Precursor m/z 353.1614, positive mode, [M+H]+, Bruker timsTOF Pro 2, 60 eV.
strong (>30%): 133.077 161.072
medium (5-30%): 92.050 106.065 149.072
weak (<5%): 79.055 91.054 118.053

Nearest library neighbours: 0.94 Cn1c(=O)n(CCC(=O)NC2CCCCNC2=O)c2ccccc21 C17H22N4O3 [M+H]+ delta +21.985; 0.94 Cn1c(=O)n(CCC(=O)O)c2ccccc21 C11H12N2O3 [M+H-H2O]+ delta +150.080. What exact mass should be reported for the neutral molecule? 352.1535. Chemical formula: C19H20N4O3. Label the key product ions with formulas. 161.072 C9H9N2O+; 149.072 C8H9N2O+; 133.077 C8H9N2+. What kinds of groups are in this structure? amide, benzene ring, imidazole. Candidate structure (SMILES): Cn1c(=O)n(CCC(=O)NC(C(N)=O)c2ccccc2)c2ccccc21.
